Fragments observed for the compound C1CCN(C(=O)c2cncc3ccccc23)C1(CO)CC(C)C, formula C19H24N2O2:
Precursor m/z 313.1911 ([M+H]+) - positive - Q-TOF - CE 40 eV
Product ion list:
# >30%
128.0505 [C9H6N+]	156.0452 [C10H6NO+]	313.1921 [C19H25N2O2+]
# 5-30%
126.1289 [C8H16N+]	129.0578 [C9H7N+]	130.0657 [C9H8N+]	143.0739	158.0610 [C10H8NO+]	173.0719 [C10H9N2O+]	174.0583
# <5%
185.0716 [C11H9N2O+]	269.1295 [C16H17N2O2+]
Ion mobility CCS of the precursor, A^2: 176.9
